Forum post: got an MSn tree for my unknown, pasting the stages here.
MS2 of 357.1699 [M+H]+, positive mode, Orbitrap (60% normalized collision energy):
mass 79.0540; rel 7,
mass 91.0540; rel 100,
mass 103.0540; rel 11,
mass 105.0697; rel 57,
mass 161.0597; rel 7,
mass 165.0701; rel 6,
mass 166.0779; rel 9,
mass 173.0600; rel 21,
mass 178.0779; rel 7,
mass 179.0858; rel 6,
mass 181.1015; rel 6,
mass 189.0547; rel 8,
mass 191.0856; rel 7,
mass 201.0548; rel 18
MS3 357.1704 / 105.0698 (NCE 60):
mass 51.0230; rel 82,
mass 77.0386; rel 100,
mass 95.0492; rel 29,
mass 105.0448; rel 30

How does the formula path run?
C21H25O5+, minus C13H16O5 gives C8H9+
Q: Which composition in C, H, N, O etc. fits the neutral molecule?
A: C21H24O5
Q: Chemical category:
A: Stilbenes
Q: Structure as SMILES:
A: COc1cc(CCc2ccccc2)c(C(=O)O)c2c1CC(C(C)(C)O)O2
